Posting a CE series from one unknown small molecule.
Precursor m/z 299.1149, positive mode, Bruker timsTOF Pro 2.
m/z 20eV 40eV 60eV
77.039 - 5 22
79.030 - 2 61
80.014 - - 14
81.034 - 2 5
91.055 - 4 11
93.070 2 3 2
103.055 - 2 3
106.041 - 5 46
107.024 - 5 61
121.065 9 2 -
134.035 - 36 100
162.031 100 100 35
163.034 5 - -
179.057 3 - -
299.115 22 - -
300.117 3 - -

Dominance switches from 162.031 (C7H4N3O2+) to 134.035 (C6H4N3O+) across the collision energy range.
- Which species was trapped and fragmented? [M+H]+
- what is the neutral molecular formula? C15H14N4O3
- SMILES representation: O=C(c1cnc2[nH]c(=O)[nH]c2c1)N1CC(Cc2ccoc2)C1
